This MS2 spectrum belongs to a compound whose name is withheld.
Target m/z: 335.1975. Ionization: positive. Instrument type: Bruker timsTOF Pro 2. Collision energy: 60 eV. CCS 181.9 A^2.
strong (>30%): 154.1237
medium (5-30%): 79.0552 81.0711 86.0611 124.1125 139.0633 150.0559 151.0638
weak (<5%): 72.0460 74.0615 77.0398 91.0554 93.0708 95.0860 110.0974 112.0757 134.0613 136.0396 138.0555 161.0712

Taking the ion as [M+H]+, the neutral mass is 335.1975 - 1.0073 = 334.1902 Da.
Tolerance 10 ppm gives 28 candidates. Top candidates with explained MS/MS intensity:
C18H26N2O4 +2.9 ppm, 100%
C16H23FN6O -4.5 ppm, 100%
C12H27N6O3P +6.0 ppm, 90%
Coverage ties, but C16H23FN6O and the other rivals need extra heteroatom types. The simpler C18H26N2O4 is right (+2.9 ppm; RDBE 7).
Taking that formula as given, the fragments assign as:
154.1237 C9H16NO+, loss of C9H11NO3
151.0638 C8H9NO2+, loss of C10H18NO2
150.0559 C8H8NO2+, loss of C10H19NO2
86.0611 C4H8NO+, loss of C14H19NO3
81.0711 C6H9+, loss of C12H18N2O4
Likely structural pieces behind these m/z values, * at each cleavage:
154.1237 *CN1CCOC2CCCCC21
151.0638 *Nc1cc(OC)ccc1OC
150.0559 *Nc1cc(OC)ccc1OC
81.0711 *C1CCCCC1*
These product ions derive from c1c(OC)ccc(OC)c1NC(=O)CN1CCOC2CCCCC21, molecular formula C18H26N2O4.
